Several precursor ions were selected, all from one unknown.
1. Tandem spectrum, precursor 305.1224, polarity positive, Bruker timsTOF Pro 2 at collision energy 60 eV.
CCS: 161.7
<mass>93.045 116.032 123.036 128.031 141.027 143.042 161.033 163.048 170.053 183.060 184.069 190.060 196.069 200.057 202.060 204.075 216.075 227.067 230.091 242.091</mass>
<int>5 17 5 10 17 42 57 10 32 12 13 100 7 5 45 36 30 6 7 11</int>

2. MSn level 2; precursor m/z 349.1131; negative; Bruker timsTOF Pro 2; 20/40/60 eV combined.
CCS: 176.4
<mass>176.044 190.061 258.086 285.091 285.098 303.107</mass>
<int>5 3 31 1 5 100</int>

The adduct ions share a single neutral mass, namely 304.1151 from 305.1224 as [M+H]+; 304.1149 from 349.1131 as [M+HCOO]-.
{"formula": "C12H15F3N4O2", "fragments": "from the [M+HCOO]- precursor, 303.107 C12H14F3N4O2-; 285.098 C12H12F3N4O-; 258.086 C11H11F3N3O-; 176.044 C6H5F3N3-", "smiles": "Cc1cc(C(F)(F)F)nc(N2CCCC(O)(C(N)=O)C2)n1"}
